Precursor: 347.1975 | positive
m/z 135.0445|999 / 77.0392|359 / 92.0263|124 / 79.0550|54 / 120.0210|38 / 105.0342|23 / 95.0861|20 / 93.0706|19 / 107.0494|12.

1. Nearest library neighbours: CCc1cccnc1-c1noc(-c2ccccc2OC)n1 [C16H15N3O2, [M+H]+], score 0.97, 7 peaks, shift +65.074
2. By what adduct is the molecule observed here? [M+H]+
3. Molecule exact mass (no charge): 346.1893
4. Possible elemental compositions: C12H23F5N6 (-0.6 ppm), C19H26N2O4 (+2.8 ppm), C19H27ClN4 (-6.4 ppm); 39 CHNOPSFCl formulas within 10 ppm
5. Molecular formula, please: C19H26N2O4
6. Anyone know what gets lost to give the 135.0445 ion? C11H20N2O2
7. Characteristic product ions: 135.0445 = methylenedioxybenzyl or methoxybenzoyl, 105.0342 = benzoyl, 77.0392 = phenyl
8. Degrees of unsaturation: 8
9. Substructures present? amide, methoxy, benzene ring
10. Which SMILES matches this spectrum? C1CCCC12CC(NC(=O)CNC(=O)c1ccccc1OC)CCO2
11. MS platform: Bruker timsTOF Pro 2
12. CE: 60 eV
13. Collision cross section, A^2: 192.4
